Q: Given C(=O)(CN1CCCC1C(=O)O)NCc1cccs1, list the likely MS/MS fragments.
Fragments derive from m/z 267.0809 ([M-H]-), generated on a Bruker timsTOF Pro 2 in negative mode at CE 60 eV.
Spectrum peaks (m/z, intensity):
# peak_mz	Int.
82.9962	100.0
110.0080	25.4
112.0226	2.8
Ion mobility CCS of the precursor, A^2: 164.5
